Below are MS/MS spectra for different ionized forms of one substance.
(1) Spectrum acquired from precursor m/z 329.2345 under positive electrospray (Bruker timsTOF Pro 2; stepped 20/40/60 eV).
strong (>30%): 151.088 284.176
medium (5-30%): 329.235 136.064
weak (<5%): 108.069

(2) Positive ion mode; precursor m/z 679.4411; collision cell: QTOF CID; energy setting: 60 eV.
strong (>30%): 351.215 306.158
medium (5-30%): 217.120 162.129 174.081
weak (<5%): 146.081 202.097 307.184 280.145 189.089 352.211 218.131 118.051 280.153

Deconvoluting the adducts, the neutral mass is 328.2272 from 329.2345 as [M+H]+; 328.2259 from 679.4411 as [2M+Na]+.
Q: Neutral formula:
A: C19H28N4O
Q: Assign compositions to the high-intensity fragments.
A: from the [2M+Na]+ precursor, 351.215 C19H28N4NaO+, 306.158 C17H21N3NaO+, 162.129 C11H16N+, 146.081 C7H11N2Na+
Q: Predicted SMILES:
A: CC(C)c1cc(C(=O)NC(C)C(c2ccccc2)N(C)C)nn1C
